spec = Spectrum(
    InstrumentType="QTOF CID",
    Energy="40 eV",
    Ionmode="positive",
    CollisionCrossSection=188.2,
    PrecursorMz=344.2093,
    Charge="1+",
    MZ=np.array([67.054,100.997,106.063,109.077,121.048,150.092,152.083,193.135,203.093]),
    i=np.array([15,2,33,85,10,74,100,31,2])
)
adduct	[M+H]+
formula	C18H25N5O2
rdbe	9
smiles	c1(OC)ccccc1N1CCN(C(=O)NCc2cc(C)nn2C)CC1
